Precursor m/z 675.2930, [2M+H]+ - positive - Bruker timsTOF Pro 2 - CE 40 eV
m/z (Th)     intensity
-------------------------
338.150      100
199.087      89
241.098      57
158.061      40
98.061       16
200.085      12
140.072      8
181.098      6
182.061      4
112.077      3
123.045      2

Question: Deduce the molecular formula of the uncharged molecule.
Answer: C19H19N3O3
Question: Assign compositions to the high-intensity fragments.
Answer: 338.150 C19H20N3O3+, 241.098 C14H13N2O2+, 199.087 C12H11N2O+, 181.098 C9H13N2O2+, 98.061 C5H8NO+
Question: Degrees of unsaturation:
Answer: 12
Question: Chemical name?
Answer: 6-({3-[(naphthalen-2-yloxy)methyl]-1,2,4-oxadiazol-5-yl}methyl)piperidin-2-one
Question: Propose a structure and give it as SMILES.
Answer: O=C1CCCC(Cc2nc(COc3ccc4ccccc4c3)no2)N1
